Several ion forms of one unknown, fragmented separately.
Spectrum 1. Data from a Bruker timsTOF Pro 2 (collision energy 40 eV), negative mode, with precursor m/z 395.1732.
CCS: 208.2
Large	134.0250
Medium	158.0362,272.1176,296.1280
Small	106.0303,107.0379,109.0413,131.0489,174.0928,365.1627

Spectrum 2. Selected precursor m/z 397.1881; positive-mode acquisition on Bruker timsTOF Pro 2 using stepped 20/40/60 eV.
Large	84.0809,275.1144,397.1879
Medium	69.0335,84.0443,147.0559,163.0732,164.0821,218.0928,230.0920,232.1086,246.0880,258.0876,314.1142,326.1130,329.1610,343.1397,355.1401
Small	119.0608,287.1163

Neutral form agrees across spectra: 396.1805 from 395.1732 as [M-H]-; 396.1808 from 397.1881 as [M+H]+.
- Neutral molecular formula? C21H24N4O4
- For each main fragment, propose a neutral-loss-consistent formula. from the [M+H]+ precursor, 329.1610 C17H21N4O3+; 275.1144 C13H15N4O3+; 246.0880 C12H12N3O3+; 164.0821 C8H10N3O+; 84.0809 C5H10N+
- In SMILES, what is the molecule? O=C(Nc1ccc(OCc2noc(C3CC3)n2)cc1)C1CC(=O)N(CC2CC2)C1
- Identified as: N-{4-[(5-cyclopropyl-1,2,4-oxadiazol-3-yl)methoxy]phenyl}-1-(cyclopropylmethyl)-5-oxopyrrolidine-3-carboxamide
